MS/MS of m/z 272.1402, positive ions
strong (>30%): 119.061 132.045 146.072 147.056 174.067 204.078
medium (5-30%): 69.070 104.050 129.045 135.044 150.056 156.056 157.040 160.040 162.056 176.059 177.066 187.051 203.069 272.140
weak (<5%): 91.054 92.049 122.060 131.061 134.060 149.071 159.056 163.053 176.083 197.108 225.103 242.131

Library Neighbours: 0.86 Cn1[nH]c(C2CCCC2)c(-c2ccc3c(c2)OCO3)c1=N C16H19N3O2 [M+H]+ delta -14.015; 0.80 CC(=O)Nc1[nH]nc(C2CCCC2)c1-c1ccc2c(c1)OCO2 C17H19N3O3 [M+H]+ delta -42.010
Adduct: [M+H]+
Formula: C15H17N3O2
Precursor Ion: C15H18N3O2+
Smiles: Nc1[nH]nc(C2CCCC2)c1-c1ccc2c(c1)OCO2
Name: 4-(1,3-dioxaindan-5-yl)-3-cyclopentyl-1H-pyrazol-5-amine
Instrument: Bruker timsTOF Pro 2
Collision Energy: 40 eV
Ccs: 167.0
